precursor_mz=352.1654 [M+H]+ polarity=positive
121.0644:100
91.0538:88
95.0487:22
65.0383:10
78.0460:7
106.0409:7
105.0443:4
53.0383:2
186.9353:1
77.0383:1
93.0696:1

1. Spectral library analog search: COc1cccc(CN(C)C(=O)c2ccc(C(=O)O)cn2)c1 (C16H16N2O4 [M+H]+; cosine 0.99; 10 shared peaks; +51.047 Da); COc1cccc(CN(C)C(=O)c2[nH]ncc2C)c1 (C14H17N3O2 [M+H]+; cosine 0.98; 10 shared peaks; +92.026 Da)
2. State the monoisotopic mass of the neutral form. 351.1583
3. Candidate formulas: C20H21N3O3 (-0.5 ppm), C17H22FN3O4 (-3.7 ppm), C13H18FN9O2 (+3.9 ppm); 25 CHNOPSFCl formulas within 5 ppm
4. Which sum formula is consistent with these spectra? C20H21N3O3
5. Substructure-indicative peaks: 91.0538 = benzyl/tropylium
6. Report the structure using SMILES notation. COc1cccc(CN(C)C(=O)c2cc(C3CC3)nc3onc(C)c23)c1
7. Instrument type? Orbitrap ID-X
8. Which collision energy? NCE 60
